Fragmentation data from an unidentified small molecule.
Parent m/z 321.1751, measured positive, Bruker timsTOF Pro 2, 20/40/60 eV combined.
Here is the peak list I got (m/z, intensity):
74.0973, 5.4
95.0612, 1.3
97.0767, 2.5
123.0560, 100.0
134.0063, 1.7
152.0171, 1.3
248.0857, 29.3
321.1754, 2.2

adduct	[M+H]+
neutral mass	320.1671
precursor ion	C16H25N4OS+
fragments	248.0857 C12H14N3OS+, 123.0560 C6H7N2O+, 74.0973 C4H12N+
neutral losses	C4H11N (diethylamine) to 248.0857
formula	C16H24N4OS
rdbe	7
groups	amide; tertiary amine; thiophene; pyrazole
smiles	CCN(CC)C(CNC(=O)c1c(C)cnn1C)c1ccsc1
